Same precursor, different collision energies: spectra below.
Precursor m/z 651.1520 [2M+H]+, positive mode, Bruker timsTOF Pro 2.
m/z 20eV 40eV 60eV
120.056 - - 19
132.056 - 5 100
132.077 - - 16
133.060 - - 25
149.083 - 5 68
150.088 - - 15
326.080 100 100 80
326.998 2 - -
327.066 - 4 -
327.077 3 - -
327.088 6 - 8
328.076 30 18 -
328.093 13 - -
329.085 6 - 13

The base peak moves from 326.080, C16H13ClN5O+, at the lowest energy to 132.056, C7H6N3+, at the highest.
FRAGMENTS	326.080 C16H13ClN5O+; 149.083 C7H9N4+; 132.056 C7H6N3+; 120.056 C6H6N3+
FORMULA	C16H12ClN5O
SMILES	n1nc(CNC(=O)c2[nH]c3ccccc3c2Cl)n2ccccc12
